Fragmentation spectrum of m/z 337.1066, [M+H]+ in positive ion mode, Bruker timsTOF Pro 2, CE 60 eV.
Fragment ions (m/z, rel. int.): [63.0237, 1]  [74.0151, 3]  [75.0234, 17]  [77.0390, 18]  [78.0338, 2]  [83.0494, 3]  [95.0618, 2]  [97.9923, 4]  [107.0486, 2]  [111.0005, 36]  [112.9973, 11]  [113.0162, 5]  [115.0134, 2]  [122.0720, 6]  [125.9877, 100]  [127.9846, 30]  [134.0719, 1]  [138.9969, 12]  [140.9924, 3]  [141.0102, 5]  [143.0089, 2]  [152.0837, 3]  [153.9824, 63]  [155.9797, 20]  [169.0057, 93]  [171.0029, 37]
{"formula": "C15H17ClN4O3", "smiles": "COc1cccc(Cl)c1C(=O)NCC1CCOC1c1ncn[nH]1"}
